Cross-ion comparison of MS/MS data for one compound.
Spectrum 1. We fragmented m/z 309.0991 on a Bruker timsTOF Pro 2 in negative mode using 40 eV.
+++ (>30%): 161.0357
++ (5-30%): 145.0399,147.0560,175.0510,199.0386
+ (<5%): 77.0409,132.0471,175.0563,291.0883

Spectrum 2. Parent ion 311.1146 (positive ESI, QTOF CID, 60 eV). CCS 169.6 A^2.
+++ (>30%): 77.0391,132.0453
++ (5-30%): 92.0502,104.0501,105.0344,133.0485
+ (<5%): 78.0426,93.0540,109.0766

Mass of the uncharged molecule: 310.1064 from 309.0991 as [M-H]-; 310.1073 from 311.1146 as [M+H]+.
Which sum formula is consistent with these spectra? C16H14N4O3. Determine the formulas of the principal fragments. from the [M-H]- precursor, 175.0510 C9H7N2O2-, 161.0357 C8H5N2O2-, 147.0560 C8H7N2O-, 145.0399 C8H5N2O-, 77.0409 C6H5-. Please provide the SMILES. O=C(Cn1c(=O)[nH]c(=O)c2ccccc21)NCc1ccccn1.
